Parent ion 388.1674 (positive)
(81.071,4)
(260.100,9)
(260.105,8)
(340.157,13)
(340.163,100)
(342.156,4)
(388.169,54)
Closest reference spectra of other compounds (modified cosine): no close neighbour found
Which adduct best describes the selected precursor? [M+H]+
Molecular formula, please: C18H24F3N3OS
Annotation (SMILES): CSC1CCCC(NC(=O)C2CCc3nc(C)nc(C(F)(F)F)c3C2)C1
Instrument: Bruker timsTOF Pro 2
Collision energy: 20 eV
CCS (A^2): 193.2
